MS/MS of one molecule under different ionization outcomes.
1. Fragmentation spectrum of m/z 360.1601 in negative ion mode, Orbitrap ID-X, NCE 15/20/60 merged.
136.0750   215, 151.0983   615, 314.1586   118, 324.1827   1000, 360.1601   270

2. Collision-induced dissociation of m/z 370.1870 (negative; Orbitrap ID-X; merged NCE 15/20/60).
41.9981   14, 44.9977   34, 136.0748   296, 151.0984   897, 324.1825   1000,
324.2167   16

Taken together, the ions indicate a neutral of 325.1907 from 360.1601 as [M+Cl]-, 325.1888 from 370.1870 as [M+HCOO]-.
Empirical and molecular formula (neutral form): C18H23N5O. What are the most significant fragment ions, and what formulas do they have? from the [M+Cl]- precursor, 324.1827 C18H22N5O-; 151.0983 C7H11N4-; 136.0750 C6H8N4-. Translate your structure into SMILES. Cc1cc(NC(=O)NC2Cc3ccccc3C2C)c(N(C)C)nn1.
